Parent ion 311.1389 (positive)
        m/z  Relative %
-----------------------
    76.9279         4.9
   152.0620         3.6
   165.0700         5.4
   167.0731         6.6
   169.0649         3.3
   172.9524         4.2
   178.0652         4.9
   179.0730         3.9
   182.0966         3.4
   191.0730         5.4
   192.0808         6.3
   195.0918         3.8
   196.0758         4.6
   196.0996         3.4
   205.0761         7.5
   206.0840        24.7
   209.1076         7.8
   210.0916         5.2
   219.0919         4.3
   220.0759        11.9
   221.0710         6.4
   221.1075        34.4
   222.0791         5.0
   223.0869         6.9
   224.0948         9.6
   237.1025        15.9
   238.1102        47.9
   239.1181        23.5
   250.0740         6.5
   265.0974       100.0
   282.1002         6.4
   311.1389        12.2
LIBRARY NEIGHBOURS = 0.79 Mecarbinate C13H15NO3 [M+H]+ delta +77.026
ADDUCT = [M+H]+
FORMULA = C18H18N2O3
PRECURSOR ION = C18H19N2O3+
FRAGMENTS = 265.0974 C16H13N2O2+; 239.1181 C15H15N2O+; 238.1102 C15H14N2O+; 237.1025 C15H13N2O+; 224.0948 C14H12N2O+; 221.1075 C15H13N2+; 220.0759 C15H10NO+; 206.0840 C14H10N2+
NEUTRAL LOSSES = C2H6O (ethanol) to 265.0974
NAME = VEGF Receptor 2 Kinase Inhibitor I
SMILES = CCOC(=O)c1c(C)[nH]c(C=C2C(=O)Nc3ccccc32)c1C
INSTRUMENT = Orbitrap ID-X, MSn scans merged into one pseudo-MS2
COLLISION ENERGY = stepped or merged NCE 20/30/40/60
